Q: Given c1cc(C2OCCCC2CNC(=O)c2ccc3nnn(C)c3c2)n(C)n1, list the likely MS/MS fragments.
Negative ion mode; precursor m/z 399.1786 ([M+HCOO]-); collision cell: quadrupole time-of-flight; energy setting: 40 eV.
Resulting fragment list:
89.028 23
104.051 16
132.057 76
135.093 4
175.063 17
353.174 100
Collision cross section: 194.7
